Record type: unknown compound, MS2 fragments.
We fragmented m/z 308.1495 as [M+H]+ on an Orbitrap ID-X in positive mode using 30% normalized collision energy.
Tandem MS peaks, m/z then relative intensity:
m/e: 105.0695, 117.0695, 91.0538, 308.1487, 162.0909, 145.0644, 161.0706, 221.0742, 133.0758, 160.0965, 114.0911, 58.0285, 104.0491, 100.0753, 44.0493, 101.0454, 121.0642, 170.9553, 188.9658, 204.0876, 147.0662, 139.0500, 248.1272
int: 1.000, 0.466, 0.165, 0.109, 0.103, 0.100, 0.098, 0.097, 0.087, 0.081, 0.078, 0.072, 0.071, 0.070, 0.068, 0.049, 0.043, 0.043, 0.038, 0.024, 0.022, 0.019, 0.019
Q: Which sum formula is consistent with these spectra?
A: C17H17N5O
Q: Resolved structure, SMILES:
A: CC(NC(=O)Cn1nnc(-c2ccccc2)n1)c1ccccc1
